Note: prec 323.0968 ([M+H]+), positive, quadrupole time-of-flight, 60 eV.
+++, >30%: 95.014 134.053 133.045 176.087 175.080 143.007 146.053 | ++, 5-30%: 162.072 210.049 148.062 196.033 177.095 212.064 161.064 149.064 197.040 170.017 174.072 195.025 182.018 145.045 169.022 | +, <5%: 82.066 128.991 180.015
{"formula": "C16H16ClFN2O2", "smiles": "C1CN(C)C(c2ccc(Cl)c(F)c2)C1NC(=O)c1ccco1"}
